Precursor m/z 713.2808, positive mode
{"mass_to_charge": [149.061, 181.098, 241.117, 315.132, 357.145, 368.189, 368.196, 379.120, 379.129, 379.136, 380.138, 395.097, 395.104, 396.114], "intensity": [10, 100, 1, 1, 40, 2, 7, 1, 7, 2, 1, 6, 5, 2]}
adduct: [2M+H]+
formula: C19H20N2O5
smiles: COc1ccc(NC(C)=O)cc1NC(=O)Cc1ccc2c(c1)OCCO2
instrument: Bruker timsTOF Pro 2
collision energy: 40 eV
ccs: 265.2
